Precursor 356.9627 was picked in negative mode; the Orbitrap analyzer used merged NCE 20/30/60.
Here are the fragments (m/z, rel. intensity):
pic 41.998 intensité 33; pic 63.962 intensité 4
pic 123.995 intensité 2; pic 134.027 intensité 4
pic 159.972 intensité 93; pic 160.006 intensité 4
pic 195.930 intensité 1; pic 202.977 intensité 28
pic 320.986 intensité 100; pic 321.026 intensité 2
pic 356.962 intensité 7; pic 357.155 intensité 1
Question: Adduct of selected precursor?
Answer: [M+Cl]-
Question: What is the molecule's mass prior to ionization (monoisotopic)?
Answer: 321.9946
Question: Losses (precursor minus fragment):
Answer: ClH (hydrogen chloride) to 320.986
Question: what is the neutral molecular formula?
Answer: C11H12Cl2N2O3S
Question: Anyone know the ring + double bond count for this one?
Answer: 6
Question: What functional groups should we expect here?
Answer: urea; benzene ring; aryl chloride
Question: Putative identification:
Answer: 1-(3,4-dichlorophenyl)-3-(1,1-dioxidotetrahydrothiophen-3-yl)urea
Question: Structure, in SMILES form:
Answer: O=C(Nc1ccc(Cl)c(Cl)c1)NC1CCS(=O)(=O)C1
